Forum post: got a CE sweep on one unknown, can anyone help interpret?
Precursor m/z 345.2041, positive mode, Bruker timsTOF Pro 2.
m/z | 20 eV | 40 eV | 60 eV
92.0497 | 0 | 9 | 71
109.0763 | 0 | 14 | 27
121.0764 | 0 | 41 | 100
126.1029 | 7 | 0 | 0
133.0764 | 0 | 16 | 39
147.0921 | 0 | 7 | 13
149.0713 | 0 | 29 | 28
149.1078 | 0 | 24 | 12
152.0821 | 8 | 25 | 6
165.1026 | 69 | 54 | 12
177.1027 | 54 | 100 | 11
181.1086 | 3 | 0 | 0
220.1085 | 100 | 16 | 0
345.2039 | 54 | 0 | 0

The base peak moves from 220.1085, C11H14N3O2+, at the lowest energy to 121.0764, C7H9N2+, at the highest.
Question: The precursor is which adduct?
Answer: [M+H]+
Question: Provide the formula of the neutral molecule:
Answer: C17H24N6O2
Question: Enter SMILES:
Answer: C(NC(=O)NCCc1cnn(C)c1)c1cccnc1N1CCOCC1
Question: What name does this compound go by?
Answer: 3-[2-(1-methyl-1H-pyrazol-4-yl)ethyl]-1-{[2-(morpholin-4-yl)pyridin-3-yl]methyl}urea
